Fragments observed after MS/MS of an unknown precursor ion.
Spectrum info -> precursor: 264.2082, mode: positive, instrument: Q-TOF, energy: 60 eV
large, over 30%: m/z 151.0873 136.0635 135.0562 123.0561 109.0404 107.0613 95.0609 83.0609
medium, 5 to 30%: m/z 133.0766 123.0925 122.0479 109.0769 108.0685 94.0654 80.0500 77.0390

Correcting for [M+H]+, the parent compound comes out at 264.2082 - 1.0073 = 263.2009 Da.
Searched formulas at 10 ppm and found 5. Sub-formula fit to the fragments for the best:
C12H26FN3O2 +0.1 ppm, 0%
C13H30NO2P -1.9 ppm, 0%
C14H30ClNO -2.5 ppm, 0%
C15H25N3O +4.4 ppm, 100%
Scoring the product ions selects C15H25N3O (mass error +4.4 ppm, RDBE 5).
Fragment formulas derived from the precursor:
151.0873 C8H11N2O+, loss of C7H15N
136.0635 C7H8N2O+, loss of C8H18N
135.0562 C7H7N2O+, loss of C8H19N
123.0925 C7H11N2+, loss of C8H15NO
109.0404 C5H5N2O+, loss of C10H21N
108.0685 C6H8N2+, loss of C9H18NO
107.0613 C6H7N2+, loss of C9H19NO
83.0609 C4H7N2+, loss of C11H19NO
77.0390 C6H5+, loss of C9H21N3O
Final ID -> Cc1n[nH]c(C(C)C)c1C(=O)N1CCCC(C)CC1 | C15H25N3O
